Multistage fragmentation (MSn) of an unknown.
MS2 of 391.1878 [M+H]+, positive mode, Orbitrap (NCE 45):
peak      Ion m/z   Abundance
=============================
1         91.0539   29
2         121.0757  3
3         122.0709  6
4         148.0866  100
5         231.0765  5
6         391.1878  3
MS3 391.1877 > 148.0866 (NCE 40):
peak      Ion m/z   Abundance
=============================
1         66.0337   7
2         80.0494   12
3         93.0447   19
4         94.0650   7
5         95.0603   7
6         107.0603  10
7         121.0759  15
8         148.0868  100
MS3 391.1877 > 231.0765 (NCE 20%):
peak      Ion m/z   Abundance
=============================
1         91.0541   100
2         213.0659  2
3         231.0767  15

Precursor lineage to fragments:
C21H23N6O2+ -(C13H13N3O2)-> C8H10N3+
1. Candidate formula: C21H22N6O2
2. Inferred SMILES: Cc1ccc(N2CC(N(C)C(=O)c3ccc(=O)n(Cc4ccccc4)n3)C2)nn1
